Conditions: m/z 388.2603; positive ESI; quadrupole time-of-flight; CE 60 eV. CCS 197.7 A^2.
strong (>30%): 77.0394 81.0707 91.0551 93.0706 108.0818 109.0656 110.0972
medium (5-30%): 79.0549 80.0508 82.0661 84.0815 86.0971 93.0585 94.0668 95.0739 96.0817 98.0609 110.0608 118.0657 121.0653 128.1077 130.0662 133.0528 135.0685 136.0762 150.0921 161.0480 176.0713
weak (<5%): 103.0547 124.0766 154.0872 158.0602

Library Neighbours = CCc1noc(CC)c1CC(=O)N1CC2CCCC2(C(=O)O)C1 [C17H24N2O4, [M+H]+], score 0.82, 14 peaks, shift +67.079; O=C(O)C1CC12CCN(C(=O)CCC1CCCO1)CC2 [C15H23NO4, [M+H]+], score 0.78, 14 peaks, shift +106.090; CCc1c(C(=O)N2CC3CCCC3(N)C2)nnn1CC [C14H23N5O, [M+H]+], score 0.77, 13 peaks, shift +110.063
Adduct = [M+H]+
Neutral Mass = 387.2522
Candidate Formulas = C22H33N3O3 (+2.1 ppm), C20H30FN7 (-4.3 ppm), C16H34N7O2P (+4.8 ppm), C15H30FN9O2 (+6.1 ppm), C19H34F5NO (-7.8 ppm); 30 CHNOPSFCl formulas within 10 ppm
Formula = C22H33N3O3
Groups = alcohol; methoxy; tertiary amine; urea; benzene ring; piperidine
Smiles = COc1ccccc1C(CNC(=O)N1CCC(O)CC12CC2)N1CCCCC1
Name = 7-hydroxy-N-[2-(2-methoxyphenyl)-2-(piperidin-1-yl)ethyl]-4-azaspiro[2.5]octane-4-carboxamide
